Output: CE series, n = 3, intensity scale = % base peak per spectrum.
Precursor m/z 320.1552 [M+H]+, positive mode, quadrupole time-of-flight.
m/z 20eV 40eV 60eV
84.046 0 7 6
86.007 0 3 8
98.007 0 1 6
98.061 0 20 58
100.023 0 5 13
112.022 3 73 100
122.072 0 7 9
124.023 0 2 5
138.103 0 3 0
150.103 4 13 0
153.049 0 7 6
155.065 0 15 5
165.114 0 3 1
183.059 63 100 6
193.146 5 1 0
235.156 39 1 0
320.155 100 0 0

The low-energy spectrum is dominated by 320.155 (C15H22N5OS+), the high-energy spectrum by 112.022 (C5H6NS+).
{"formula": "C15H21N5OS", "smiles": "Cn1c(CN2CCOC(c3nccs3)C2)nnc1C1CCC1", "name": "4-[(5-cyclobutyl-4-methyl-4H-1,2,4-triazol-3-yl)methyl]-2-(1,3-thiazol-2-yl)morpholine"}
